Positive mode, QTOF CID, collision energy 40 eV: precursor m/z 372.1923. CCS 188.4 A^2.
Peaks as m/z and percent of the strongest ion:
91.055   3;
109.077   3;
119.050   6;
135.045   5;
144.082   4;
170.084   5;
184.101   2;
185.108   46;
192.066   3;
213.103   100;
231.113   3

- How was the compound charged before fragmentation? [M+H]+
- What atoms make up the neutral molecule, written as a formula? C20H25N3O4
- Functional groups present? carboxylic acid, amide, benzene ring, pyrazole
- Compound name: 2-(1-{3-[(3,5-dimethyl-1H-pyrazol-1-yl)methyl]phenyl}-N-(oxan-4-yl)formamido)acetic acid
- Annotation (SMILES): Cc1cc(C)n(Cc2cccc(C(=O)N(CC(=O)O)C3CCOCC3)c2)n1
